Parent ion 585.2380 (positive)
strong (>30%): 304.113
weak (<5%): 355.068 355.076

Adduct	[2M+Na]+
Formula	C12H18F3NO3
Instrument	Bruker timsTOF Pro 2
Collision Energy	20 eV
Ccs	220.2
